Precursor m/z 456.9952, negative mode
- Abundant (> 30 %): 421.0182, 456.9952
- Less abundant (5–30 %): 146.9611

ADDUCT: [M+Cl]-
FORMULA: C19H16Cl2N2O3S
FRAGMENTS: 421.0182 C19H15Cl2N2O3S-
NEUTRAL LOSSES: ClH (hydrogen chloride) to 421.0182
SMILES: O=C(NCCCNC(=O)c1cccs1)c1ccc(-c2ccc(Cl)c(Cl)c2)o1
NAME: 5-(3,4-dichlorophenyl)-N-{3-[(thiophen-2-ylcarbonyl)amino]propyl}furan-2-carboxamide
INSTRUMENT: Orbitrap ID-X
COLLISION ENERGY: merged NCE 15/20/60
